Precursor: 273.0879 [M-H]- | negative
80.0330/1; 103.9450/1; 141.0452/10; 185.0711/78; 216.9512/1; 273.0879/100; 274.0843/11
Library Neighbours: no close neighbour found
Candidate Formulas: C14H14N2O4 (-0.7 ppm), C11H18ClF3O2 (+1.6 ppm), C11H21ClF2OS (-6.5 ppm), C7H19FN4O2S2 (+6.7 ppm); 33 CHNOPSFCl formulas within 10 ppm
Formula: C14H14N2O4
Fragments: 185.0711 C11H9N2O-, 141.0452 C9H5N2-
Rdbe: 9
Smiles: c1cc2[nH]ccc2cc1C(=O)N1CCOC(C(=O)O)C1
Instrument: Bruker timsTOF Pro 2
Collision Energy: 20 eV
Ccs: 175.0
